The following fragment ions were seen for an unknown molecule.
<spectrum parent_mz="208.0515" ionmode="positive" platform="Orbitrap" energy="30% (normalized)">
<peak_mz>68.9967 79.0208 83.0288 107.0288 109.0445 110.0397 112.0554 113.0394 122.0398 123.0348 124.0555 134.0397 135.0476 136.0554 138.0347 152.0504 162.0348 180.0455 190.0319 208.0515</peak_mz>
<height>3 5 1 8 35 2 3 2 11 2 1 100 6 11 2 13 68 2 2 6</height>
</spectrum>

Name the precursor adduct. [M+H]+
Proposed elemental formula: C9H6FN3O2
Which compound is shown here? 1-(4-fluorophenyl)-1H-1,2,3-triazole-4-carboxylic acid
Identify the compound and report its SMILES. O=C(O)c1cn(-c2ccc(F)cc2)nn1
